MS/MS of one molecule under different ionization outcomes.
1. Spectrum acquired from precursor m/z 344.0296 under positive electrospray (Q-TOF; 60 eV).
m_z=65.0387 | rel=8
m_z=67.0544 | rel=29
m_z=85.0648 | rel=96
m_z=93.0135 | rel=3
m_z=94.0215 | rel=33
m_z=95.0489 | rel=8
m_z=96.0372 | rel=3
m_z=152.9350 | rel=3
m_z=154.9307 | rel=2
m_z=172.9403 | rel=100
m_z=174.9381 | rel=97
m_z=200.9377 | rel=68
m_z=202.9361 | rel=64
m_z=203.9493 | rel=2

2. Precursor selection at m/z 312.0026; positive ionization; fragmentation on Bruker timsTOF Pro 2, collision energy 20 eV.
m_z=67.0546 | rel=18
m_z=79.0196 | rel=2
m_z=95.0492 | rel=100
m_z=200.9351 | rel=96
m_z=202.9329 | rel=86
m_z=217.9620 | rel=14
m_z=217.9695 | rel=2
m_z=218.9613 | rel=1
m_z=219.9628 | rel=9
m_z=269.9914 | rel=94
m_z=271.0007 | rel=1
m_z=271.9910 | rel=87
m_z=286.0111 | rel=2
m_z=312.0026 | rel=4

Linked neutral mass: 343.0223 from 344.0296 as [M+H]+; 343.0215 from 312.0026 as [M+H-CH3OH]+
Top-ranked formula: C14H15BrFNO3. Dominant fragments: from the [M+H]+ precursor, 172.9403 C6H3BrF+; 94.0215 C6H3F+; 85.0648 C5H9O+; 67.0544 C5H7+; 65.0387 C5H5+. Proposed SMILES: COC(=O)CC(NC(=O)c1cc(F)ccc1Br)C1CC1.
